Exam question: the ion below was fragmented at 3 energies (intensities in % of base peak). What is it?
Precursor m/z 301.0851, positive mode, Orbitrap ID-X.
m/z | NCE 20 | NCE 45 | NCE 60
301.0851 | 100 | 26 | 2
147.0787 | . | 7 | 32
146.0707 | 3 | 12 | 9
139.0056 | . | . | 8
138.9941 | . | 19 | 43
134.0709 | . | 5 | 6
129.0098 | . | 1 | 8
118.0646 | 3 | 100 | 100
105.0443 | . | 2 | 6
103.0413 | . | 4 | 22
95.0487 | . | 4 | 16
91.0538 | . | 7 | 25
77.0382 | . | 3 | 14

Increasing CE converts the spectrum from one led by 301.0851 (C15H14ClN4O+) to one led by 118.0646 (C8H8N+).
What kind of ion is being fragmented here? [M+H]+
Annotated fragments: 147.0787 C8H9N3+, 146.0707 C8H8N3+, 138.9941 C7H4ClO+, 118.0646 C8H8N+, 103.0413 C7H5N+, 91.0538 C7H7+, 77.0382 C6H5+
Give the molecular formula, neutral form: C15H13ClN4O
Report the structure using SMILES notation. Cn1nnc2cc(CNC(=O)c3cccc(Cl)c3)ccc21
Name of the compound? 3-CHLORO-N-[(1-METHYL-1H-1,2,3-BENZOTRIAZOL-5-YL)METHYL]BENZAMIDE
